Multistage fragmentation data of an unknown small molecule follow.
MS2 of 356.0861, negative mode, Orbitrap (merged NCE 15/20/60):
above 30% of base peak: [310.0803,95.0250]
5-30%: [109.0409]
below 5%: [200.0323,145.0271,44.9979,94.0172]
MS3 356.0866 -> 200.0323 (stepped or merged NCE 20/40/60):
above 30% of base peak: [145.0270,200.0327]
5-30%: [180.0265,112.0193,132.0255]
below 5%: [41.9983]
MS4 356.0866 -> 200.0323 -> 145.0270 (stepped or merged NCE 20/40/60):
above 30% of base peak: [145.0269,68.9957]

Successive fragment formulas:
C15H13F3N3O4- -(C6H8N2O3)-> C9H5F3NO- -(C2HNO)-> C7H4F3-
Q: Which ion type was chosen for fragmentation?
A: [M+HCOO]-
Q: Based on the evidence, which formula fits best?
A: C14H12F3N3O2
Q: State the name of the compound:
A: 2-METHOXY-N-{[4-(TRIFLUOROMETHYL)PHENYL]METHYL}PYRIMIDINE-5-CARBOXAMIDE
Q: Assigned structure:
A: COc1ncc(C(=O)NCc2ccc(C(F)(F)F)cc2)cn1
